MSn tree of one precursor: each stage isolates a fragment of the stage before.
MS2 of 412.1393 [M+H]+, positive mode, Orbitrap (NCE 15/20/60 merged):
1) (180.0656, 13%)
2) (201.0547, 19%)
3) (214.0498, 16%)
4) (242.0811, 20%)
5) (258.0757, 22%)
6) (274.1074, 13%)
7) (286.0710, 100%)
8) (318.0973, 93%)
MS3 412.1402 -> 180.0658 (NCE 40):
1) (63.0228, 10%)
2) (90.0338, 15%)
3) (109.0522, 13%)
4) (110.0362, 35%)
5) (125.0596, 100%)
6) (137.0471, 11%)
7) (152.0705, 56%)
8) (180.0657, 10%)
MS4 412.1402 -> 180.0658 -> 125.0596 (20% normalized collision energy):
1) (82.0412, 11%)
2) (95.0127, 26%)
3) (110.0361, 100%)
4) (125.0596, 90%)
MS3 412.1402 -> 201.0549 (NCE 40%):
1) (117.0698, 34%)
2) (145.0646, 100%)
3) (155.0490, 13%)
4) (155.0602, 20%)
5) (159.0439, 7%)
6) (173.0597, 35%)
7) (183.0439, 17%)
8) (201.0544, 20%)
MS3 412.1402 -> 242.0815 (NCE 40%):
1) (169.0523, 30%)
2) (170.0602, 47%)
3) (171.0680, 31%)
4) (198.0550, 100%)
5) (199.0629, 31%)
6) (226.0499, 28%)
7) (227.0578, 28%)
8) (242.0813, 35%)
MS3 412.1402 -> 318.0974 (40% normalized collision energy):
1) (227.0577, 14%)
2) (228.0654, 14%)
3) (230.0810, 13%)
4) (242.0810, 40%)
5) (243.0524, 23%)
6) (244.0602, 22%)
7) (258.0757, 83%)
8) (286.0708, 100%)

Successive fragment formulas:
C22H22NO7+ -(C13H12O4)-> C9H10NO3+ -(C2HNO)-> C7H9O2+
C22H22NO7+ -(C10H13NO4)-> C12H9O3+
C22H22NO7+ -(C8H10O4)-> C14H12NO3+
C22H22NO7+ -(C6H6O)-> C16H16NO6+
What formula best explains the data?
C22H21NO7
Identify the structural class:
Anilides
Top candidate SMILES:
c1ccccc1OCc1occc1C(=O)Nc1cc(OC)c(OC)cc1C(=O)OC
